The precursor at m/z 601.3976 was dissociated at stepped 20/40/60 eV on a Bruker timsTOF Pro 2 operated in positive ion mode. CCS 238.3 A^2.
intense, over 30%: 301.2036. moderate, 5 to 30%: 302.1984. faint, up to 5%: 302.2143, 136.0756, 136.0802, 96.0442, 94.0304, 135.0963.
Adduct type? [2M+H]+. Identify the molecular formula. C17H24N4O. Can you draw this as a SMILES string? CC(C)n1cccc1C(=O)N(C)CC1CCc2nccn2C1.
